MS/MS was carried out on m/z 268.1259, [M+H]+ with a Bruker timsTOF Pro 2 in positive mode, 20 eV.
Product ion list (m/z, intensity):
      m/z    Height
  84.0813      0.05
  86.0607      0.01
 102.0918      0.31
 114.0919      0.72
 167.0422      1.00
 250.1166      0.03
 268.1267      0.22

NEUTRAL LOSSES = H2O (water) to 250.1166
FORMULA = C13H15F2N3O
SMILES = CCCNC(=O)CCNc1c(F)cc(C#N)cc1F
